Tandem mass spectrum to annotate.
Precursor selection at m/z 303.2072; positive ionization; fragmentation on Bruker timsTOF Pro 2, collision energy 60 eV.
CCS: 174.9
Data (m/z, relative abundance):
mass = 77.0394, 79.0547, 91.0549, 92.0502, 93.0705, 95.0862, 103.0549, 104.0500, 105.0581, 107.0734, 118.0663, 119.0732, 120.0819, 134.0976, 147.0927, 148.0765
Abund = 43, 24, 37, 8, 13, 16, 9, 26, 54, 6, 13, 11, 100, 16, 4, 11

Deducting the [M+H]+ adduct from the precursor gives 303.2072 - 1.0073 = 302.1999 Da.
Formula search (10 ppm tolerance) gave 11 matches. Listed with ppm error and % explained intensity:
C11H26N8S -0.6 ppm, 84%
C18H26N2O2 +1.6 ppm, 100%
C16H25F3N2 +9.7 ppm, 84%
Top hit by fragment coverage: C18H26N2O2 [+1.6 ppm, RDBE 7]
Can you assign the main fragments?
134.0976 C9H12N+, loss of C9H15NO2
120.0819 C8H10N+, loss of C10H17NO2
105.0581 C7H7N+, loss of C11H20NO2
104.0500 C7H6N+, loss of C11H21NO2
95.0862 C7H11+, loss of C11H16N2O2
93.0705 C7H9+, loss of C11H18N2O2
91.0549 C7H7+, loss of C11H20N2O2
79.0547 C6H7+, loss of C12H20N2O2
77.0394 C6H5+, loss of C12H22N2O2; phenyl
Identified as CN(C)c1cccc(C(=O)N2CCOC3(CCCCC3)C2)c1 (molecular formula C18H26N2O2).
